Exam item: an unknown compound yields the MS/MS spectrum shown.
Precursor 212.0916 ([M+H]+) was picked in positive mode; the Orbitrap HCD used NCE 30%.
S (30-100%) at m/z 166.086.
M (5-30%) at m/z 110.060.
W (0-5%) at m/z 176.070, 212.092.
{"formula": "C10H13NO4", "smiles": "Cc1cccc(=O)n1CC(C)(O)C(=O)O", "name": "2-hydroxy-2-methyl-3-(6-methyl-2-oxo-1,2-dihydropyridin-1-yl)propanoic acid"}
